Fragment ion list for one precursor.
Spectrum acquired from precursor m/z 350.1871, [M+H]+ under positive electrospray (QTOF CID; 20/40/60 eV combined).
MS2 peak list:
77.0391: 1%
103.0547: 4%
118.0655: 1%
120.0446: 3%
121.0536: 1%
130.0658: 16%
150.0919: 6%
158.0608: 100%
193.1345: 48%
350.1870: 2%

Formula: C21H23N3O2
Smiles: c1cccc2c(C(=O)N3CCN(c4ccccc4OC)CC3)c(C)[nH]c12
